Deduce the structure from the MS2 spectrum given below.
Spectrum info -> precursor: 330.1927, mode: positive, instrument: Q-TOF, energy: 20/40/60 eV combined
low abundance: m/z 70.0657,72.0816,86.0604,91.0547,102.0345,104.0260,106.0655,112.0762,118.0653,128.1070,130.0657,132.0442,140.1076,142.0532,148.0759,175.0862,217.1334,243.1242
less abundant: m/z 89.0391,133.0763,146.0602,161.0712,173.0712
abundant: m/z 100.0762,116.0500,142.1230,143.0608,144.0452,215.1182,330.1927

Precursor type [M+H]+; M(neutral) = 330.1927 - 1.0073 = 329.1854 Da.
Against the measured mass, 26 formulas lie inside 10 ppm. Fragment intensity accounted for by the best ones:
C9H25ClFN9O -0.1 ppm, 69%
C17H23N5O2 +0.8 ppm, 80%
C15H28N3O3P -4.3 ppm, 57%
C16H28ClN3O2 -4.8 ppm, 53%
Fragment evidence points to C17H23N5O2; deviation +0.8 ppm, 9 rings plus double bonds.
Peak-by-peak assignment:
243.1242 C13H15N4O+, loss of morpholine (C4H9NO)
215.1182 C13H15N2O+, loss of C4H9N3O
142.1230 C8H16NO+, loss of C9H8N4O
133.0763 C8H9N2+, loss of C9H15N3O2
118.0653 C8H8N+, loss of C9H16N4O2
116.0500 C8H6N+, loss of C9H18N4O2
100.0762 C5H10NO+, loss of C12H14N4O; methylene-morpholinium
89.0391 C7H5+, loss of C10H19N5O2
70.0657 C4H8N+, loss of C13H16N4O2
Give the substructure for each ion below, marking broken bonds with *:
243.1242 *CC(C)CNC(=O)c1ccccc1-n1ccnn1
142.1230 *CC(C)CN1CCOCC1
100.0762 *CN1CCOCC1
70.0657 *CC(C)CN*
Structure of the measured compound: N-[2-methyl-3-(morpholin-4-yl)propyl]-2-(1H-1,2,3-triazol-1-yl)benzamide, C17H23N5O2, CC(CNC(=O)c1ccccc1-n1ccnn1)CN1CCOCC1.
Isomers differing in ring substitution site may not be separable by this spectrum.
